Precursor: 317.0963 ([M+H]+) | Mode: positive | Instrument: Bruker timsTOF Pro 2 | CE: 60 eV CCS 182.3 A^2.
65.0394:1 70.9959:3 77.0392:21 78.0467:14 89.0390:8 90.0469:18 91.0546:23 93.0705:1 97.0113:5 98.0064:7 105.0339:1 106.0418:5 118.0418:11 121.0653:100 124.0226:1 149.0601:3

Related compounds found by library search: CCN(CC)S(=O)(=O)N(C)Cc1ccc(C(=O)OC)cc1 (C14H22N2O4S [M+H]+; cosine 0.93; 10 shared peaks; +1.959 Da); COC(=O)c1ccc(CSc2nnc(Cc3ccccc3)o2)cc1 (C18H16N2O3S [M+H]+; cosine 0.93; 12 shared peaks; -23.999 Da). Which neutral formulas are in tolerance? C24H12O (+0.7 ppm), C16H16N2O3S (+2.7 ppm), C12H20F3O2PS (+5.2 ppm), C13H14F2N2O5 (+6.2 ppm), C18H14F2O3 (-6.6 ppm); 64 CHNOPSFCl formulas within 10 ppm. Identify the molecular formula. C16H16N2O3S. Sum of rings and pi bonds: 10. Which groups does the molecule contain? ester, amide, methoxy, benzene ring, thiazole. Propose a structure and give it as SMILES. COC(=O)c1ccc(CNC(=O)c2scnc2C2CC2)cc1.
